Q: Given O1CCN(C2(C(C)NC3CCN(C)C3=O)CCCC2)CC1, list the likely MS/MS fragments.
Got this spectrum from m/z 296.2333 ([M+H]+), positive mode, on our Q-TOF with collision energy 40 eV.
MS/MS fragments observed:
strong (>30%): 182.1543 [C11H20NO+] 115.0868 [C5H11N2O+] 95.0858 [C7H11+]
medium (5-30%): 209.1650 [C12H21N2O+] 138.1276 [C9H16N+] 114.0913 [C6H12NO+] 111.1048 [C7H13N+] 110.0965 [C7H12N+] 88.0760 [C4H10NO+] 67.0543 [C5H7+]
weak (<5%): 178.1238 [C11H16NO+] 97.0754 [C5H9N2+] 93.0699 [C7H9+] 87.0921 [C4H11N2+] 83.0733 [C5H9N+]
